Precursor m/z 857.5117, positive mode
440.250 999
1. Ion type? [2M+Na]+
2. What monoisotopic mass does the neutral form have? 417.2603
3. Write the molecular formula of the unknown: C21H34F3N3O2
4. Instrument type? Bruker timsTOF Pro 2
5. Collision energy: 20/40/60 eV combined
6. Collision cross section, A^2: 284.1
